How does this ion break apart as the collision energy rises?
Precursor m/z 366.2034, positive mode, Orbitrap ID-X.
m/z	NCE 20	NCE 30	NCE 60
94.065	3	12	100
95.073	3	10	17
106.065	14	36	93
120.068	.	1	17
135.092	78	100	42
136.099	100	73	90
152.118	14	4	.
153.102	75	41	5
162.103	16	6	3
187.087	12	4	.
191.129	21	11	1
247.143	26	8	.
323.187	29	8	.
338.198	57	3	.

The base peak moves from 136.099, C8H12N2+, at the lowest energy to 94.065, C6H8N+, at the highest.
Adduct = [M+H]+
Fragments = 187.087 C11H11N2O+; 162.103 C9H12N3+; 152.118 C8H14N3+; 136.099 C8H12N2+; 135.092 C8H11N2+; 120.068 C7H8N2+; 106.065 C7H8N+; 94.065 C6H8N+
Formula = C19H23N7O
Smiles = Cc1nnnn1C(Cc1ccccc1)C(=O)NCc1cccc(N(C)C)n1
